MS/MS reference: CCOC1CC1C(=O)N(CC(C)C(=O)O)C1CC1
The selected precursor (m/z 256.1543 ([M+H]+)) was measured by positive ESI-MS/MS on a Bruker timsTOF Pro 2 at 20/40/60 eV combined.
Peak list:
mass/charge:
85.0293 96.0450 98.0974 113.0607 126.0916 136.0767 144.1024 182.1188 210.1130 238.1441 256.1559
RA:
100 4 4 8 19 5 38 6 49 14 7
